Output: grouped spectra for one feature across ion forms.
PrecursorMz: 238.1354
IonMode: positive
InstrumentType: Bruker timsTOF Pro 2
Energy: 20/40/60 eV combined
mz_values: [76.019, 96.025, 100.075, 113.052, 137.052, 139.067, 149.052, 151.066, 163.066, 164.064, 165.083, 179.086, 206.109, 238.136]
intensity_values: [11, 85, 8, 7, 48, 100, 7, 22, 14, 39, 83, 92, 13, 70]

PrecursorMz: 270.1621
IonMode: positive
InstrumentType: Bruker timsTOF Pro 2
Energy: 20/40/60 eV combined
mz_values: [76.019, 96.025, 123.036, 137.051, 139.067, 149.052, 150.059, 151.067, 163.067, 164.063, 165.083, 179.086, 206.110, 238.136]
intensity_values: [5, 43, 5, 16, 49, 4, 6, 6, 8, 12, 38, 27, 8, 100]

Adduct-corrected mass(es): 269.1543 from 238.1354 as [M+H-CH3OH]+, 269.1548 from 270.1621 as [M+H]+.
Candidate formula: C13H20FN3O2
Annotate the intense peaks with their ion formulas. from the [M+H]+ precursor, 238.136 C12H17FN3O+; 165.083 C9H10FN2+; 139.067 C7H8FN2+; 137.051 C7H6FN2+; 96.025 C5H3FN+
Annotated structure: COC(CN1CCN(c2ccc(F)cn2)CC1)OC
